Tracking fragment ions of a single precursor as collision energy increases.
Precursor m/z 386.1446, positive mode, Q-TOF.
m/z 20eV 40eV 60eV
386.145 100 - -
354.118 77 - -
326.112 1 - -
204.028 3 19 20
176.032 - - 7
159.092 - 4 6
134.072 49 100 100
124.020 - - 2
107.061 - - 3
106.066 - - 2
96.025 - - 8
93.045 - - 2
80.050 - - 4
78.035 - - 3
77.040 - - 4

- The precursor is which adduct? [M+H]+
- Formula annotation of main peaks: 354.118 C15H15F3N5O2+, 204.028 C8H5F3NO2+
- Formula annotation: C16H18F3N5O3
- Proposed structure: C1CC(NC(=O)c2cccnc2OCC(F)(F)F)Cn2nc(COC)nc21
